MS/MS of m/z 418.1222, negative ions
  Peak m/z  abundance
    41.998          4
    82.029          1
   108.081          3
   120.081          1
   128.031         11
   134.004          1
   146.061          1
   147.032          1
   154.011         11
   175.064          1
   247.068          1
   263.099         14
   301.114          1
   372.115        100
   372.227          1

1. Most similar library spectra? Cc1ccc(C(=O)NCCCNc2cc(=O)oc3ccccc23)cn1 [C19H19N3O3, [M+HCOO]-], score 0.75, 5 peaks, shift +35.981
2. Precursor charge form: [M+HCOO]-
3. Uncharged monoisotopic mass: 373.1238
4. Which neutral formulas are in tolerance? C19H17F2N3O3 (+0.5 ppm), C12H25FN3O5PS (+0.9 ppm), C12H17F2N9OS (-1.3 ppm), C16H24ClN3O3S (+3.5 ppm), C9H18F3N9O2S (-4.4 ppm); 51 CHNOPSFCl formulas within 5 ppm
5. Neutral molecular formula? C19H17F2N3O3
6. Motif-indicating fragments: 41.998 = cyanate
7. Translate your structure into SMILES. C#CCNC(=O)C(=O)c1c(C)c(C(=O)Nc2ccc(F)c(F)c2)n(C)c1C
8. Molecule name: GLP-26
9. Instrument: Orbitrap ID-X
10. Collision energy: merged NCE 15/20/60
